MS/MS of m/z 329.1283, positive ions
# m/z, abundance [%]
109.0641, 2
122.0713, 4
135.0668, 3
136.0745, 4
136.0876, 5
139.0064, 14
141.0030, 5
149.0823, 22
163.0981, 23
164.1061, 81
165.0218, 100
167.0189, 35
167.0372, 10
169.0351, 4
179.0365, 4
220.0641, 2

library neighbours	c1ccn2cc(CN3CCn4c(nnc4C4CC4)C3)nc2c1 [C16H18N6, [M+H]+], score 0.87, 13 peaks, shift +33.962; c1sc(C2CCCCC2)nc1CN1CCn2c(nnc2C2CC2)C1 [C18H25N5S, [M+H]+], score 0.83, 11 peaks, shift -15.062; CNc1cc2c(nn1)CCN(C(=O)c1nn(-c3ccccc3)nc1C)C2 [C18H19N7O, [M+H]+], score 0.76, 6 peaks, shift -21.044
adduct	[M+H]+
neutral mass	328.1203
formula	C16H17ClN6
fragments	179.0365 C9H8ClN2+; 167.0372 C8H8ClN2+; 165.0218 C8H6ClN2+; 164.1061 C8H12N4+; 163.0981 C8H11N4+; 149.0823 C7H9N4+; 136.0876 C7H10N3+; 136.0745 C6H8N4+
smiles	Clc1ccc2nc(CN3CCn4c(nnc4C4CC4)C3)cn2c1
instrument	Bruker timsTOF Pro 2
collision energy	40 eV
ccs	172.8
